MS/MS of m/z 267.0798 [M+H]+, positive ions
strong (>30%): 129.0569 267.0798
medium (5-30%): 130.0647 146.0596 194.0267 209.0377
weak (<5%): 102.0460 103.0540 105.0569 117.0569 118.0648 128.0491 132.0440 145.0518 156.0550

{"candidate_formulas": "C12H14N2O3S (0.0 ppm), C6H13F3N2O6 (-0.2 ppm), C10H8F2N6O (-0.9 ppm), C13H7FN6 (+3.4 ppm); 15 CHNOPSFCl formulas within 5 ppm", "formula": "C12H14N2O3S", "precursor_ion": "C12H15N2O3S+", "fragments": "209.0377 C9H9N2O2S+; 194.0267 C9H8NO2S+; 130.0647 C9H8N+; 129.0569 C9H7N+", "smiles": "COCCNS(=O)(=O)c1cccc2cnccc12", "instrument": "Orbitrap ID-X", "collision_energy": "merged NCE 20/45/60"}
